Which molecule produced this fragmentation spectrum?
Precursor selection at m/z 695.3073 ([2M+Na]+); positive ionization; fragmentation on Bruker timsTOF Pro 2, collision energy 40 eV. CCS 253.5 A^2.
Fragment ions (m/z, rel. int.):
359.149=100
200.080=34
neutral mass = 336.1586
formula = C19H20N4O2
smiles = C1(NC(=O)Nc2ncccc2OCCCC#N)CCc2ccccc21
